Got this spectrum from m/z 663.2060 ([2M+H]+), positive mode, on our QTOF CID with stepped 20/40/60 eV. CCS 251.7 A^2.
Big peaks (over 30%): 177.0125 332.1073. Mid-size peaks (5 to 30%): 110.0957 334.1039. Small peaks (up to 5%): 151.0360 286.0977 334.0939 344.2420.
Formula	C16H17N3O3S
Smiles	O=C(O)C1C2CCCC2CN1C(=O)c1ccc(-c2cc[nH]n2)s1
